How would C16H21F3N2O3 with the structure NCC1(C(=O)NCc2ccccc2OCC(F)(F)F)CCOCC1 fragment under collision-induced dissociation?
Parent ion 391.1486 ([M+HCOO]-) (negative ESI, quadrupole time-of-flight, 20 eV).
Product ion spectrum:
Big peaks (30-100%) at m/z 325.1375 [C16H19F2N2O3-] 345.1420 [C16H20F3N2O3-].
Small peaks (0-5%) at m/z 146.0391.
Ion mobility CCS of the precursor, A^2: 195.1
